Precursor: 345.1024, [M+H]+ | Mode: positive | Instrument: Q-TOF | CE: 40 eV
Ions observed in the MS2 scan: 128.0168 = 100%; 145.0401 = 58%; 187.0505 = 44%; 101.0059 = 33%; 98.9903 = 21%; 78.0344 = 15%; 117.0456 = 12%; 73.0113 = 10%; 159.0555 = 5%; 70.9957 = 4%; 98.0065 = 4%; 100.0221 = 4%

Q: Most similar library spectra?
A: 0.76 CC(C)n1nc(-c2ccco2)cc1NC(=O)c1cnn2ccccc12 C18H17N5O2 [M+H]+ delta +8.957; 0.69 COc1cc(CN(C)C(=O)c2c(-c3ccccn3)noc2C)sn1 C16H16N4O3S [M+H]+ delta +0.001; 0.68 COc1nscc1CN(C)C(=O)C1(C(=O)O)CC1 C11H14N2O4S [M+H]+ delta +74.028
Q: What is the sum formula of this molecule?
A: C16H16N4O3S
Q: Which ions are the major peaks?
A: 187.0505 C10H7N2O2+; 159.0555 C9H7N2O+; 145.0401 C8H5N2O+; 128.0168 C5H6NOS+; 117.0456 C7H5N2+; 98.9903 C4H3OS+; 98.0065 C4H4NS+; 78.0344 C5H4N+
Q: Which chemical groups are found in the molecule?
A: amide, methoxy, pyridine
Q: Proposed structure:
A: COc1nscc1CN(C)C(=O)c1c(-c2ccccn2)noc1C
